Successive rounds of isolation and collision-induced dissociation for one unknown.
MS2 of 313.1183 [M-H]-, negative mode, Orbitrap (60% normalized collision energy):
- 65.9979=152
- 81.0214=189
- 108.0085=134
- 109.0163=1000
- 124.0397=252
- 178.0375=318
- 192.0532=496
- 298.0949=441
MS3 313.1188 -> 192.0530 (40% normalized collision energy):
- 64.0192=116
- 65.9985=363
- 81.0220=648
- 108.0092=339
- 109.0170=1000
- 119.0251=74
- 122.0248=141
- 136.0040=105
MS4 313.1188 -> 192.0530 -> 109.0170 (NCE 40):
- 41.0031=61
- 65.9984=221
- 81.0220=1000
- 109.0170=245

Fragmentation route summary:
C17H17N2O4- -(C8H9O)-> C9H8N2O3- -(C4H5NO)-> C5H3NO2-
Write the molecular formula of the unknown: C17H18N2O4
Proposed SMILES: COc1c[nH]c(C(=O)N2CCOC(c3ccccc3)C2)cc1=O
